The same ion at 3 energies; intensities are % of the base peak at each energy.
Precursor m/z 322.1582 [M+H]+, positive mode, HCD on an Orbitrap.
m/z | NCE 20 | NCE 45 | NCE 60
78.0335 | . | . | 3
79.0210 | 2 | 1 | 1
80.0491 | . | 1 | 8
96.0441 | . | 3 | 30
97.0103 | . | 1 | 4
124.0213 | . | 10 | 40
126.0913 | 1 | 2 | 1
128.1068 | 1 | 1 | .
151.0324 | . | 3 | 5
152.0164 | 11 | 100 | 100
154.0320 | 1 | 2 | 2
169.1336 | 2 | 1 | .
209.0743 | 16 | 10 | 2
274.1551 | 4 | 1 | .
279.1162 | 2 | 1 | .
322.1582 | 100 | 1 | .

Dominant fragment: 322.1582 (C16H24N3O2S+) at low energy, 152.0164 (C7H6NOS+) at high energy.
1. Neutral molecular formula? C16H23N3O2S
2. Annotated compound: 1-[2-(methylsulfanyl)pyridine-3-carbonyl]-4-(oxolan-3-yl)-1,4-diazepane
3. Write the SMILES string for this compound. CSc1ncccc1C(=O)N1CCCN(C2CCOC2)CC1
